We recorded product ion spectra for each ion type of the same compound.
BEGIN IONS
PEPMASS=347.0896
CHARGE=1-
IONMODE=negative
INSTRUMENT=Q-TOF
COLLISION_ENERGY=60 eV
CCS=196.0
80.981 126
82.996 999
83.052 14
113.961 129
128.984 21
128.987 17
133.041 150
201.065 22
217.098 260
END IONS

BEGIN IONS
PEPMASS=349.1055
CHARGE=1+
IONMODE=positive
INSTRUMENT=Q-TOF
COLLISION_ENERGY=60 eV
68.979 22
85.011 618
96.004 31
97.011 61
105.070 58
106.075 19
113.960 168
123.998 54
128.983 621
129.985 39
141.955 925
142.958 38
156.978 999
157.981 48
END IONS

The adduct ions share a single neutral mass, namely 348.0969 from 347.0896 as [M-H]-, 348.0982 from 349.1055 as [M+H]+.
1. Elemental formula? C17H20N2O2S2
2. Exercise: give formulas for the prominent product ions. from the [M-H]- precursor, 217.098 C12H13N2O2-; 133.041 C7H5N2O-; 113.961 C4H2S2-; 82.996 C4H3S-; 80.981 C4HS-
3. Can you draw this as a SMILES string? CSc1ccsc1C(=O)Nc1cccc(NC(=O)C(C)(C)C)c1
